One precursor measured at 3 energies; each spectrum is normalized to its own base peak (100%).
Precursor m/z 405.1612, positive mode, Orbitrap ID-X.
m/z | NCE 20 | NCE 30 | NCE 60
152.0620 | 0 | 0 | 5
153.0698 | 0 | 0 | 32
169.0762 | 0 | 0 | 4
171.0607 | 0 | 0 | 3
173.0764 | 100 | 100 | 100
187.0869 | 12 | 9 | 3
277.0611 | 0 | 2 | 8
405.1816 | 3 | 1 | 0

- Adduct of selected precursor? [M+H]+
- Elemental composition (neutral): C24H21FN2O3
- Which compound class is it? Naphthalenes
- Exam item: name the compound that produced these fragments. ONO-AE3-208
- Compound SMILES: CC(C(=O)Nc1cc(C#N)ccc1CCCC(=O)O)c1ccc(F)c2ccccc12
